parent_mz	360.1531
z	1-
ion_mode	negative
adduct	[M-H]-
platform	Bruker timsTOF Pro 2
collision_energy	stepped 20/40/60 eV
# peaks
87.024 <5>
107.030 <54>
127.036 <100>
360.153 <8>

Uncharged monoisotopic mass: 361.1602. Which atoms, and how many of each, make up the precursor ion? C19H20F2N3O2-. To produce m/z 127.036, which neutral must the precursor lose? C12H15N3O2. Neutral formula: C19H21F2N3O2. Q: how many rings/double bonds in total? 10. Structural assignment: Cc1ccc(F)c(C(=O)NC2CCOC2c2ccnn2CC2CC2)c1F.
